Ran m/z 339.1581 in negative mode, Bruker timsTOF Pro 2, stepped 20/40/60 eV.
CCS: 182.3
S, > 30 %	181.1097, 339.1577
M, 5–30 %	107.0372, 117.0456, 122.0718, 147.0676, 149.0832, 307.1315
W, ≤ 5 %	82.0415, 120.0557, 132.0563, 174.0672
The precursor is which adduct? [M-H]-. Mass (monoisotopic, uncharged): 340.1648. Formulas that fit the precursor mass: C15H33O2PS2 (-1.7 ppm), C17H20N6O2 (+1.8 ppm), C16H25ClN4O2 (-3.6 ppm), C14H30ClN2O3P (-8.5 ppm), C17H25FN2O2S (+9.7 ppm); 49 CHNOPSFCl formulas within 10 ppm. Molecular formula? C17H20N6O2. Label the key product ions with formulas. 307.1315 C16H15N6O-, 181.1097 C8H13N4O-, 149.0832 C7H9N4-, 147.0676 C7H7N4-, 122.0718 C6H8N3-. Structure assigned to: 2-(1H-indazol-1-yl)-1-[(2S,4R)-4-methoxy-2-(3-methyl-1H-1,2,4-triazol-5-yl)pyrrolidin-1-yl]ethan-1-one. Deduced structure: COC1CC(c2nc(C)n[nH]2)N(C(=O)Cn2ncc3ccccc32)C1.
